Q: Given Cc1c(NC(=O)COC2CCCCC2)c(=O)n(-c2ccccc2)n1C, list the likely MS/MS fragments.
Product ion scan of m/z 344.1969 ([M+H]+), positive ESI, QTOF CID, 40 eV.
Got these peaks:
weak (0-5%) | 85.0762 [C4H9N2+] 94.0657 [C6H8N+] 111.0553 [C5H7N2O+] 139.0506 [C6H7N2O2+] 147.0923 [C9H11N2+] 186.1037 [C11H12N3+] 202.0982 [C11H12N3O+] 262.1187 [C13H16N3O3+]
medium (5-30%) | 83.0607 [C4H7N2+] 83.0857 [C6H11+] 104.0501 123.0560 159.0925 [C10H11N2+] 187.0875 [C11H11N2O+] 204.1142 [C11H14N3O+] 216.1130 [C12H14N3O+] 244.1089 [C13H14N3O2+]
strong (30-100%) | 214.0986 [C12H12N3O+]
Ion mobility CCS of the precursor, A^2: 188.8
